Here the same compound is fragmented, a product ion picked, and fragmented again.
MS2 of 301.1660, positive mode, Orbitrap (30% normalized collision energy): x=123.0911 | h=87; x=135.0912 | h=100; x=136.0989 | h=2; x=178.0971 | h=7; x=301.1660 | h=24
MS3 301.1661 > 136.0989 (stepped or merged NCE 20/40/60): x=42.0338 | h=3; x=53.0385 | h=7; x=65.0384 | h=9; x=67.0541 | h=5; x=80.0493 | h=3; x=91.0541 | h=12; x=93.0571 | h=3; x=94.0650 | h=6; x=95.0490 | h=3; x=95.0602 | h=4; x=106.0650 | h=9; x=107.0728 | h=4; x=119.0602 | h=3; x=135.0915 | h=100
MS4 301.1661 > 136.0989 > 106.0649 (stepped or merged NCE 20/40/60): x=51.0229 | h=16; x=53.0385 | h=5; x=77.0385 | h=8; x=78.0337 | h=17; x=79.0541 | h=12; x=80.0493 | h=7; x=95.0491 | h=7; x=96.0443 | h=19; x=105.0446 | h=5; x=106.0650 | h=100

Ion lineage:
C16H21N4O2+ -(C8H9N2O2)-> C8H12N2+ -(CH4N)-> C7H8N+
Adduct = [M+H]+
Formula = C16H20N4O2
Smiles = Cn1nc2c(c1CNC(=O)c1noc3c1CCCC3)CCC2
